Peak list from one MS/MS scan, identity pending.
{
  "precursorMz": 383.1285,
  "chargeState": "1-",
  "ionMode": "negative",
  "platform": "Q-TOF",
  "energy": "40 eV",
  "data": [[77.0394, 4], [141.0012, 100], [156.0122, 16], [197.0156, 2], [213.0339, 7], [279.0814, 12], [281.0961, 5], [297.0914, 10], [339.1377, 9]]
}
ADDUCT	[M-H]-
FORMULA	C17H24N2O6S
SMILES	CC(C)OC1CCN(C(=O)CNS(=O)(=O)c2ccc(C(=O)O)cc2)CC1
